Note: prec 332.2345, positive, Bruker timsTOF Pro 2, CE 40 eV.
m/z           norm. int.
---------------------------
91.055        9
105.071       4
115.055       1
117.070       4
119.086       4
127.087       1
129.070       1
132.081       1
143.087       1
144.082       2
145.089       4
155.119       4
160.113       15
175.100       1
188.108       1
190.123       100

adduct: [M+H]+
formula: C19H29N3O2
groups: amide, tertiary amine, benzene ring, piperazine, morpholine
smiles: CN1CCN(C(=O)CCN2CCOC(C)(c3ccccc3)C2)CC1
name: 3-(2-methyl-2-phenylmorpholin-4-yl)-1-(4-methylpiperazin-1-yl)propan-1-one
